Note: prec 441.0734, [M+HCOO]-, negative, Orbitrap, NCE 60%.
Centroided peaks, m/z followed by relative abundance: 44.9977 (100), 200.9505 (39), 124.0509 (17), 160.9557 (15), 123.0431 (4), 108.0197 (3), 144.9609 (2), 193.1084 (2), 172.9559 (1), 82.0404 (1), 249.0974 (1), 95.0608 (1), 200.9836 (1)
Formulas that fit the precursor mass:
C12H23ClF2N2O4S2 (-1.0 ppm), C17H18Cl2N4O3 (-1.0 ppm), C15H22ClO8P (+2.8 ppm), C10H23Cl2FN6OS2 (+4.1 ppm), C16H15ClF2N6S (+4.2 ppm); 110 CHNOPSFCl formulas within 5 ppm
Which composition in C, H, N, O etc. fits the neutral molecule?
C17H18Cl2N4O3
Please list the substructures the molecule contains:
amide, benzene ring, pyrrolidine, pyrazole, aryl chloride
Proposed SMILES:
CC(=O)Nc1cnn(C2CCN(C(=O)COc3ccc(Cl)cc3Cl)C2)c1
